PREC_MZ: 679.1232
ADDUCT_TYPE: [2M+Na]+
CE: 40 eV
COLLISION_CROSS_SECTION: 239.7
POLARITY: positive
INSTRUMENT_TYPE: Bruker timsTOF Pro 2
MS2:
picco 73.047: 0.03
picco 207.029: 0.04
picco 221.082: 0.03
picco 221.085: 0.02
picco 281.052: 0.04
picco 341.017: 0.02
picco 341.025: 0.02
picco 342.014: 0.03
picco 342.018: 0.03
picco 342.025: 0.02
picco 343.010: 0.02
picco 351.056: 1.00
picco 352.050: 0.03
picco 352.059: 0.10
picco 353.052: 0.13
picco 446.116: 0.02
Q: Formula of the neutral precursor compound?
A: C12H16N4O3S2
Q: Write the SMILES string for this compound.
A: CS(=O)(=O)N1CCN(Cc2nc3ccsc3c(=O)[nH]2)CC1
Q: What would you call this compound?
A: 2-[(4-methanesulfonylpiperazin-1-yl)methyl]-3H,4H-thieno[3,2-d]pyrimidin-4-one
